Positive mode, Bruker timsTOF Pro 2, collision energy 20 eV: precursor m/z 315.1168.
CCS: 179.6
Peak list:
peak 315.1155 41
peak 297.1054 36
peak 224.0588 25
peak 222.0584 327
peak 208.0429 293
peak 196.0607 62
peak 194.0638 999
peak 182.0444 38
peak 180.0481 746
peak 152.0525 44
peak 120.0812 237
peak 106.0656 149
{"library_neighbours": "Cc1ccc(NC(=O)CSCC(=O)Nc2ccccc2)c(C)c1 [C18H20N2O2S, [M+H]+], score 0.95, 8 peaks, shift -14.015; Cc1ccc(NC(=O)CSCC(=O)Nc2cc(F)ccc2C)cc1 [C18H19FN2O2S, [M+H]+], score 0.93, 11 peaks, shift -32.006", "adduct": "[M+H]+", "formula": "C17H18N2O2S", "fragments": "297.1054 C17H17N2OS+; 222.0584 C11H12NO2S+; 208.0429 C10H10NO2S+; 194.0638 C10H12NOS+; 180.0481 C9H10NOS+; 152.0525 C8H10NS+; 120.0812 C8H10N+; 106.0656 C7H8N+", "neutral_losses": "H2O (water) to 297.1054", "smiles": "Cc1ccc(NC(=O)CSCC(=O)Nc2ccccc2)cc1"}
